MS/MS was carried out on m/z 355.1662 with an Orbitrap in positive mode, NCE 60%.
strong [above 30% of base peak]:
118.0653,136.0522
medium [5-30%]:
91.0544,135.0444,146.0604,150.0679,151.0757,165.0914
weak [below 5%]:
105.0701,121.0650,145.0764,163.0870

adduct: [M+H]+
formula: C20H22N2O4
smiles: COc1cccc(CCC(=O)NC2Cc3ccccc3NC2=O)c1OC
